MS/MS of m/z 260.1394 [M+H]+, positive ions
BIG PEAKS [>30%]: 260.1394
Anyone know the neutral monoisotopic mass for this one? 259.1321. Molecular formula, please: C14H17N3O2. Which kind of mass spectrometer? Orbitrap ID-X. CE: NCE 20%.
